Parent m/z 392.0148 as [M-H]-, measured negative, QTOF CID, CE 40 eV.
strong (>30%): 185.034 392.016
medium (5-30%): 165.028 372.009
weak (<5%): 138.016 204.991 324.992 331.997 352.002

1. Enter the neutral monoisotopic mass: 393.0217
2. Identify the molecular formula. C17H10F3N3OS2
3. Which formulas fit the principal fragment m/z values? 372.009 C17H8F2N3OS2-
4. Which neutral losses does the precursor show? FH (hydrogen fluoride) to 372.009
5. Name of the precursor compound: 5-(thiophen-2-yl)-2-{[5-(trifluoromethyl)pyridin-2-yl]methyl}-3H,4H-thieno[2,3-d]pyrimidin-4-one
6. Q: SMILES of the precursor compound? O=c1[nH]c(Cc2ccc(C(F)(F)F)cn2)nc2scc(-c3cccs3)c12
